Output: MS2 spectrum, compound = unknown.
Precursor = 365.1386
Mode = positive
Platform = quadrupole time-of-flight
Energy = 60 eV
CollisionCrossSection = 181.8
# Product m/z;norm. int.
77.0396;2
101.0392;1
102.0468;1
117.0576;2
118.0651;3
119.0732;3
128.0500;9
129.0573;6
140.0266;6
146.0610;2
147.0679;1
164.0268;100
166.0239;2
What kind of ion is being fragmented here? [M+H]+
Which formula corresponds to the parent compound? C17H21ClN4O3
Please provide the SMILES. CCNc1ccc(Cl)cc1C(=O)N1CC(OC)CC1c1nc(C)no1
